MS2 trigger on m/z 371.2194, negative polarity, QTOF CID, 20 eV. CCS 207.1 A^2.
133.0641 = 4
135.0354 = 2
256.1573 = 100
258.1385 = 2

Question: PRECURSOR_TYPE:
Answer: [M-H]-
Question: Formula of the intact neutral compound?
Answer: C19H28N6O2
Question: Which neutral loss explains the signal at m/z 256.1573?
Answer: C5H9NO2
Question: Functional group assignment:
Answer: tertiary amine, urea, pyrrolidine
Question: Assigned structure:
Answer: C=CC(C)ONC(=O)N1CCc2nnc(N3CC4CN(C)CC4C3)cc2C1
